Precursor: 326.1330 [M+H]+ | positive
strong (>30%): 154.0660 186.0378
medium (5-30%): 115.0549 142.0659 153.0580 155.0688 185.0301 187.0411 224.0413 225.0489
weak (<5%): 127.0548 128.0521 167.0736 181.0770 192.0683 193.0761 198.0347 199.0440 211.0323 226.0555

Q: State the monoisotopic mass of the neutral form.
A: 325.1249
Q: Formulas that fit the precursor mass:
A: C18H19N3OS (+2.6 ppm), C12H21F2N3O3S (-4.4 ppm), C9H18F2N7O2P (+9.1 ppm); 47 CHNOPSFCl formulas within 10 ppm
Q: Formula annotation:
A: C18H19N3OS
Q: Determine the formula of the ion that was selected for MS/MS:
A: C18H20N3OS+
Q: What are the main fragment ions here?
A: 225.0489 C13H9N2S+, 154.0660 C11H8N+, 153.0580 C11H7N+, 142.0659 C10H8N+, 115.0549 C9H7+
Q: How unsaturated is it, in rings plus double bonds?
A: 11
Q: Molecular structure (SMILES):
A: CC(C)OCc1nc(-c2cn(CCC#N)c3ccccc23)cs1
Q: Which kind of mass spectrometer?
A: Bruker timsTOF Pro 2
Q: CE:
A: 60 eV
Q: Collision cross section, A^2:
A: 178.3
